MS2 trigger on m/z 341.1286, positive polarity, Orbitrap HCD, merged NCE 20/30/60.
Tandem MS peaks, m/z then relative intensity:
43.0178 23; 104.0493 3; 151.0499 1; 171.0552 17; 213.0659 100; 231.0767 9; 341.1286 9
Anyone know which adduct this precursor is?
[M+H]+
Write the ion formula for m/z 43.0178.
C2H3O+
From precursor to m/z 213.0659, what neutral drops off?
C10H8
Elemental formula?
C22H16N2O2
Assigned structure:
CC(=O)c1nn(-c2ccccc2)cc1C(=O)c1cccc2ccccc12
